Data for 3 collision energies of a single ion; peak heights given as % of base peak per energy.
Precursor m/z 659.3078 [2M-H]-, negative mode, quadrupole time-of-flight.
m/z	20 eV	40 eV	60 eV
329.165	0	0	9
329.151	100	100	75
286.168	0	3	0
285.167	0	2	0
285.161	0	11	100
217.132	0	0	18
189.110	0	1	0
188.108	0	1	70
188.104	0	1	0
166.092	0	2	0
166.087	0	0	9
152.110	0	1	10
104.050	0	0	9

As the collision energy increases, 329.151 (C18H21N2O4-) gives way to 285.161 (C17H21N2O2-) as the dominant ion.
formula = C18H22N2O4
smiles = OC(=O)c1ccc(CNC(=O)C2CCCN(C(=O)C3CC3)C2)cc1
